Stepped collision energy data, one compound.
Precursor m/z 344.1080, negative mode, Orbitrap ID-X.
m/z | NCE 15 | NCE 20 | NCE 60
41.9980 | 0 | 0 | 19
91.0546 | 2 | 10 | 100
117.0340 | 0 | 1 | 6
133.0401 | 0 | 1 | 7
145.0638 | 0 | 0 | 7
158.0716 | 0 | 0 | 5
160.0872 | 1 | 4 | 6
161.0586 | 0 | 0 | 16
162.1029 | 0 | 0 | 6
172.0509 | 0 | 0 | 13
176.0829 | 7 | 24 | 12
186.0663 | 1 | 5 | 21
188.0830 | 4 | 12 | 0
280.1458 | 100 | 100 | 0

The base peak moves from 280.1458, C17H18N3O-, at the lowest energy to 91.0546, C7H7-, at the highest.
Adduct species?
[M-H]-
Which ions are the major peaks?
280.1458 C17H18N3O-; 188.0830 C10H10N3O-; 91.0546 C7H7-; 41.9980 CNO-
Formula:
C17H19N3O3S
Best-matching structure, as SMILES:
Cc1cc2c(cc1NC(=O)Cc1ccccc1)N(C)S(=O)(=O)N2C
